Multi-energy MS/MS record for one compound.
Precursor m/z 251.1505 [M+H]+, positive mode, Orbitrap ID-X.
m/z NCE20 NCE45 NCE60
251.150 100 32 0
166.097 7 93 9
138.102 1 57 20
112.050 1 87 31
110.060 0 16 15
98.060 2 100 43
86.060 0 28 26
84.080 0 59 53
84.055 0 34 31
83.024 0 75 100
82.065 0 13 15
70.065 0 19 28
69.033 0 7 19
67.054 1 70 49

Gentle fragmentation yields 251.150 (C12H19N4O2+) as the main ion, while stronger fragmentation makes 83.024 (C3H3N2O+) the main ion.
1. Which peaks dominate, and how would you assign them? 166.097 C8H12N3O+, 138.102 C7H12N3+, 112.050 C4H6N3O+, 110.060 C6H8NO+, 98.060 C5H8NO+, 86.060 C4H8NO+, 84.080 C5H10N+, 84.055 C3H6N3+
2. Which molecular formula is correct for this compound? C12H18N4O2
3. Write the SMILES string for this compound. Cc1nnc(N2CCCC(N3CCCC3=O)C2)o1
